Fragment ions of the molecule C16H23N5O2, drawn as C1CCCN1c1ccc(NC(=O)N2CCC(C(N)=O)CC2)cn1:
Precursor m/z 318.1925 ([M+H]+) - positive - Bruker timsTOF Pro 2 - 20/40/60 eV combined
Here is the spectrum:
INTENSE: 318.193 [C16H24N5O2+], 190.099 [C10H12N3O+], 148.051 [C7H6N3O+] | MODERATE: 188.083 [C10H10N3O+], 119.024 [C6H3N2O+] | FAINT: 129.103 [C6H13N2O+]
CCS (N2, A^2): 182.9
